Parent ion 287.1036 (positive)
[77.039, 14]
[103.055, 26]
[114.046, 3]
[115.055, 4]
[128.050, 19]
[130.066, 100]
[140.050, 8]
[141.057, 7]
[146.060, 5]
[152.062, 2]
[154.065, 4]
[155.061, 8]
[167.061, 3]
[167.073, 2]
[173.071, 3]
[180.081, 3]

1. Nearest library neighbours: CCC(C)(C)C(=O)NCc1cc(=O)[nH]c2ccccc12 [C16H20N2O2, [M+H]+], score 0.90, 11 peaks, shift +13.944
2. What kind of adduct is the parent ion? [M+H]+
3. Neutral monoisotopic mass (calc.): 286.0954
4. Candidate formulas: C15H20ClFS (+1.7 ppm), C15H14N2O4 (+3.4 ppm), C13H16F2N2OS (+4.1 ppm), C13H11FN6O (-5.3 ppm); 38 CHNOPSFCl formulas within 10 ppm
5. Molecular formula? C15H14N2O4
6. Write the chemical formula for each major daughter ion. 155.061 C10H7N2+, 146.060 C9H8NO+, 141.057 C10H7N+, 140.050 C10H6N+, 130.066 C9H8N+, 128.050 C9H6N+, 77.039 C6H5+
7. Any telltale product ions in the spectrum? 77.039 = phenyl
8. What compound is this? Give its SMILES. O=C(O)C1CC1C(=O)NCc1cc(=O)[nH]c2ccccc12
9. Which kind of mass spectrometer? Bruker timsTOF Pro 2
10. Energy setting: 60 eV
11. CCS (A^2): 159.8
